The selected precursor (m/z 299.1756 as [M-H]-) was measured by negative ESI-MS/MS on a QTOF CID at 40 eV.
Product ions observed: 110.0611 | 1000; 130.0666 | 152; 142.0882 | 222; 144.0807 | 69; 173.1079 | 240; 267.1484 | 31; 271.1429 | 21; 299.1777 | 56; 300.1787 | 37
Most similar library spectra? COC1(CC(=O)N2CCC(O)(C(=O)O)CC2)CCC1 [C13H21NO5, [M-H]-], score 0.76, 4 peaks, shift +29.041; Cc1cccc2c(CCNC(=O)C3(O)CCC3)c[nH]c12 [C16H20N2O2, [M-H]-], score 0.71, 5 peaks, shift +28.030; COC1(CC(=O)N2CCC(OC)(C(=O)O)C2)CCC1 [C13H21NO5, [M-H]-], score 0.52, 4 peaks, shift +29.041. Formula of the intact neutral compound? C18H24N2O2. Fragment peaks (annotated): 267.1484 C17H19N2O-; 173.1079 C11H13N2-; 144.0807 C10H10N-; 142.0882 C7H12NO2-; 130.0666 C9H8N-; 110.0611 C6H8NO-. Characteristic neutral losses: CH4O (methanol) to 267.1484. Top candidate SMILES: COC1(CC(=O)NCCc2c[nH]c3c(C)cccc23)CCC1. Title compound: 2-(1-methoxycyclobutyl)-N-[2-(7-methyl-1H-indol-3-yl)ethyl]acetamide.
